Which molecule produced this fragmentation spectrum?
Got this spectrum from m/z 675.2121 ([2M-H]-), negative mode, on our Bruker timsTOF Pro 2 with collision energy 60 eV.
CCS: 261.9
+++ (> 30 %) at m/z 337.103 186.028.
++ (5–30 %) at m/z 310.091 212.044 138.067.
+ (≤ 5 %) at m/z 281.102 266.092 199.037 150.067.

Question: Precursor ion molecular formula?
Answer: C28H25F6N12O2-
Question: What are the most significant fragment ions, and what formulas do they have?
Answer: 138.067 C6H8N3O-
Question: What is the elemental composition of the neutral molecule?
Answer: C14H13F3N6O
Question: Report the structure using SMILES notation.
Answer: [nH]1[nH]c(=O)nc1C1CCN(c2nc(C(F)(F)F)ccc2C#N)CC1
Question: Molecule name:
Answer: 2-[4-(5-oxo-2,5-dihydro-1H-1,2,4-triazol-3-yl)piperidin-1-yl]-6-(trifluoromethyl)pyridine-3-carbonitrile
